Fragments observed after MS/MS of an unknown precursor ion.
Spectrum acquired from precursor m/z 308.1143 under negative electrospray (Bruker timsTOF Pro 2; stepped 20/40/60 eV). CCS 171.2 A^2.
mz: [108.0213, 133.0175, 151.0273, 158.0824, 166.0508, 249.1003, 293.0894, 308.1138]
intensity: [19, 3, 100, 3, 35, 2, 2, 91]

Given [M-H]-, one obtains M = 308.1143 + 1.0073 = 309.1216 Da.
Taking C15H19NO6 from the 31 candidates at 10 ppm (+1.1 ppm error, RDBE 7).
Interpretation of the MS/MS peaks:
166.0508 C8H8NO3-, loss of C7H10O3
158.0824 C7H12NO3-, loss of C8H6O3
151.0273 C7H5NO3-, loss of C8H13O3
108.0213 C6H4O2-, loss of C9H14NO4
Substructures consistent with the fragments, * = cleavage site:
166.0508 *NC(=O)c1cc(OC)ccc1O
158.0824 *NCC1(C(=O)O)CCOCC1
151.0273 *NC(=O)c1cc(O*)ccc1O
108.0213 *Oc1ccc(O)c(*)c1
We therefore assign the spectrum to COc1ccc(O)c(C(=O)NCC2(C(=O)O)CCOCC2)c1, a compound of formula C15H19NO6.
